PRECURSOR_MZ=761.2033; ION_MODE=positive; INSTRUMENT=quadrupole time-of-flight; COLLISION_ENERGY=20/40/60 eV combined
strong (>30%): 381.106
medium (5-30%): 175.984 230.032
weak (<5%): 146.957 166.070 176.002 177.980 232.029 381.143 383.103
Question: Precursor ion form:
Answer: [2M+H]+
Question: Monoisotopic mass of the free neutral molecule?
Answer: 380.0977
Question: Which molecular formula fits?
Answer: C16H20N4O3S2
Question: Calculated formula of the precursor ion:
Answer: C32H41N8O6S4+
Question: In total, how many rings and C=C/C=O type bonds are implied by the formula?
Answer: 9
Question: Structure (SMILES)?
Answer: O=c1cc(N2CCC2)cnn1C1CCCN(S(=O)(=O)c2cccs2)C1
